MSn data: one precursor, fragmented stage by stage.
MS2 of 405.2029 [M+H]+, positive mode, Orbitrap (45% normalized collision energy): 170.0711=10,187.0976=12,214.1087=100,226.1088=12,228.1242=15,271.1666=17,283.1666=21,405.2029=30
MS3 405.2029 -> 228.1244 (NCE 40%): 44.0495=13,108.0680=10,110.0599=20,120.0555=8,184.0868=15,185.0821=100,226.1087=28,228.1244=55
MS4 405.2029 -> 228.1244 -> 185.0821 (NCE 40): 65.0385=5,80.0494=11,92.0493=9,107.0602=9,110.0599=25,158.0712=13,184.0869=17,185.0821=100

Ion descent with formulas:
C22H25N6O2+ -(C10H11NO2)-> C12H14N5+ -(C2H5N)-> C10H9N4+
FORMULA	C22H24N6O2
SMILES	Cc1ccnc(Nc2ccc(N3CCN(C(=O)COc4ccccc4)CC3)nn2)c1
